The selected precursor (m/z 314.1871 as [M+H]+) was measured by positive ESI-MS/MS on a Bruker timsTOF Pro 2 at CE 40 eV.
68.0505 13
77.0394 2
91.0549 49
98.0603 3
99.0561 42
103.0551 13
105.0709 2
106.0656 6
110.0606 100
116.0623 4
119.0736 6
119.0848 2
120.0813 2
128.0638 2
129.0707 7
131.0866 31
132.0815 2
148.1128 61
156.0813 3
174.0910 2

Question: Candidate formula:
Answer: C18H23N3O2
Question: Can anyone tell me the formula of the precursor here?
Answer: C18H24N3O2+
Question: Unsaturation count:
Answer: 9
Question: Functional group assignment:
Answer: urea, benzene ring
Question: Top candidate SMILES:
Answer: N(C)(Cc1c(C)noc1C)C(=O)NCC1(c2ccccc2)CC1
Question: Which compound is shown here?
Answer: 1-[(3,5-dimethyl-1,2-oxazol-4-yl)methyl]-1-methyl-3-[(1-phenylcyclopropyl)methyl]urea
